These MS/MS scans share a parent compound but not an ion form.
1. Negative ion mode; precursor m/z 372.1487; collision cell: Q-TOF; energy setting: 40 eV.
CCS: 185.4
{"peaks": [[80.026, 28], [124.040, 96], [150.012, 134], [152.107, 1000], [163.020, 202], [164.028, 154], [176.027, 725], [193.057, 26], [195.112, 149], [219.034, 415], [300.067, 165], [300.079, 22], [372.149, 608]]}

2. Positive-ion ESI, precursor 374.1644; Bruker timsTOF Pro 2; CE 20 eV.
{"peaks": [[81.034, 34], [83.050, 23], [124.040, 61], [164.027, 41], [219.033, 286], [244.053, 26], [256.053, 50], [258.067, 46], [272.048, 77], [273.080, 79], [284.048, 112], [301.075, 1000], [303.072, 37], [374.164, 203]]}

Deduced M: 373.1560 from 372.1487 as [M-H]-; 373.1571 from 374.1644 as [M+H]+.
Formula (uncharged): C20H24ClN3O2
Annotated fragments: from the [M-H]- precursor, 300.067 C16H13ClN2O2-, 219.034 C11H8ClN2O-, 176.027 C10H7ClN-, 164.028 C9H7ClN-, 152.107 C9H14NO-
Top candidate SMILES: c1(CN(CC)CC)ccc(C(=O)NCCc2c[nH]c3c(Cl)cccc23)o1
